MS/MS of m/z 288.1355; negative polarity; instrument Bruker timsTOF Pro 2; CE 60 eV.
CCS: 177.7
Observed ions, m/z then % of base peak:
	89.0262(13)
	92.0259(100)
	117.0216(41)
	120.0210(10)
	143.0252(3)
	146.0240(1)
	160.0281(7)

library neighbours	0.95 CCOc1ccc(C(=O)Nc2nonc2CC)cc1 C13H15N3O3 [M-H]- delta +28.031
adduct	[M-H]-
candidate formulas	C15H19N3O3 (+0.5 ppm), C13H21F2N3S (+1.2 ppm), C8H16FN9O2 (+5.8 ppm), C15H22ClF2N (+6.5 ppm), C13H16FN7 (-8.1 ppm); 20 CHNOPSFCl formulas within 10 ppm
formula	C15H19N3O3
fragments	120.0210 C5H2N3O-; 117.0216 C7H3NO-; 92.0259 C4H2N3-
smiles	CCc1nonc1NC(=O)c1ccc(OCC(C)C)cc1
name	N-(4-ethyl-1,2,5-oxadiazol-3-yl)-4-(2-methylpropoxy)benzamide
